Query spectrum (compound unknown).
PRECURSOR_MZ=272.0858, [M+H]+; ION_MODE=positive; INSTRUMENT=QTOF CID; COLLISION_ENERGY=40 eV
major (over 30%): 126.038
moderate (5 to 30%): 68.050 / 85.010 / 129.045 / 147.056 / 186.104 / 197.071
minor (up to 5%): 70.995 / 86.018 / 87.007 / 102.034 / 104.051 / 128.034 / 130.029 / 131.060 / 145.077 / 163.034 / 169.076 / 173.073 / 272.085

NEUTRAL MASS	271.0779
PRECURSOR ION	C14H14N3OS+
FRAGMENTS	147.056 C8H7N2O+; 129.045 C8H5N2+; 126.038 C6H8NS+
FORMULA	C14H13N3OS
RDBE	10
GROUPS	benzene ring, thiazole, pyrimidine
SMILES	Cc1nc(C)c(Cn2cnc3ccccc3c2=O)s1
